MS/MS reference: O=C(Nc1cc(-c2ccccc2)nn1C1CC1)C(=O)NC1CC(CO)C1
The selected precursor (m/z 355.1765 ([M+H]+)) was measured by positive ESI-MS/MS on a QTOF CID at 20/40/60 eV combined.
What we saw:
185.059 -> I=0.079
186.066 -> I=0.052 C10H8N3O+
198.067 -> I=0.025 C11H8N3O+
198.103 -> I=0.023 C12H12N3+
226.098 -> I=1.000 C13H12N3O+
355.177 -> I=0.699 C19H23N4O3+
CCS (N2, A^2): 198.3
